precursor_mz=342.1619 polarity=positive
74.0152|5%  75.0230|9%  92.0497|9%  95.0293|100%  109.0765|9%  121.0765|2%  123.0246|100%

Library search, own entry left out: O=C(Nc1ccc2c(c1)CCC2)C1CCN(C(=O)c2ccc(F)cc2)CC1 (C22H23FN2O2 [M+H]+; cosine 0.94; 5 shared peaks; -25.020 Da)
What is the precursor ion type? [M+H]+
Predicted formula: C19H20FN3O2
Please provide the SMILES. Cc1cccc(NC(=O)C2CCCN(C(=O)c3cccc(F)c3)C2)n1
Compound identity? 1-(3-fluorobenzoyl)-N-(6-methylpyridin-2-yl)piperidine-3-carboxamide
Which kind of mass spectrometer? Bruker timsTOF Pro 2
Collision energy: 60 eV
CCS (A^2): 179.7
